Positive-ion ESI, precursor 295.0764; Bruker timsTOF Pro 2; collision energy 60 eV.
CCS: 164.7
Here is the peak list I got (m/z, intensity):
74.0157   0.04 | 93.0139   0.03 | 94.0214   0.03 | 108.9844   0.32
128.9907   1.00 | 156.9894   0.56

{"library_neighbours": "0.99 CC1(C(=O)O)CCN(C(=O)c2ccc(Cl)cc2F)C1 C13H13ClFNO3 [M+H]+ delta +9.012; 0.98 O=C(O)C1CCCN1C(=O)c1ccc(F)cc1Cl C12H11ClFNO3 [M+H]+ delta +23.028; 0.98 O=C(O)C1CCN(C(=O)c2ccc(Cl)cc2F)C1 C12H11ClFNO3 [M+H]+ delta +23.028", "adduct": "[M+H]+", "neutral_mass": "294.0684", "candidate_formulas": "C11H19O5PS (+0.1 ppm), C13H12ClFN4O (+2.6 ppm), C11H8F2N6O2 (+4.9 ppm); 54 CHNOPSFCl formulas within 10 ppm", "formula": "C13H12ClFN4O", "smiles": "O=C(c1cc(Cl)ccc1F)N1CCC(c2nnc[nH]2)C1"}
